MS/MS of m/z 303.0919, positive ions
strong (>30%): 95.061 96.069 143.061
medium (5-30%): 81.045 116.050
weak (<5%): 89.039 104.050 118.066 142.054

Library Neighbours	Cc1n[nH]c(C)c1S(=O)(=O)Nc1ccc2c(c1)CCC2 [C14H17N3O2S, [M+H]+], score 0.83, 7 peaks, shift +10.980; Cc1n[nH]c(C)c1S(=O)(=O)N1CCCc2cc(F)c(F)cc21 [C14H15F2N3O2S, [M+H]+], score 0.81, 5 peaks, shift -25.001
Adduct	[M+H]+
Formula	C14H14N4O2S
Smiles	N1(S(=O)(=O)c2c(C)n[nH]c2C)CCc2ccc(C#N)cc21
Instrument	Bruker timsTOF Pro 2
Collision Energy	60 eV
Ccs	173.1
